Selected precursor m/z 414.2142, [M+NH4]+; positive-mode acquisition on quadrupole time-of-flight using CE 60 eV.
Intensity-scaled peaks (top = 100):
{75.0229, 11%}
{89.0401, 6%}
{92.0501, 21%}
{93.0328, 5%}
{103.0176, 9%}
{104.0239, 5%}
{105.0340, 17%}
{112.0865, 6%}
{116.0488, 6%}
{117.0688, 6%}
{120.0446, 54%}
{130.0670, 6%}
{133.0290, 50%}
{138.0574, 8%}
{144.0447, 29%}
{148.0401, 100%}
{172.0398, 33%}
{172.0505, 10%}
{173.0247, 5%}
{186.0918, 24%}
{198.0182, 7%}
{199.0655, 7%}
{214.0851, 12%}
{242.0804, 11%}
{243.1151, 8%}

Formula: C21H24N4O4
Smiles: CC(C)c1cc(C(=O)N2CC3CN(C(=O)c4cccc(C(N)=O)c4)CC3C2)on1
Name: 3-[(3aR,6aS)-5-[3-(propan-2-yl)-1,2-oxazole-5-carbonyl]-octahydropyrrolo[3,4-c]pyrrole-2-carbonyl]benzamide
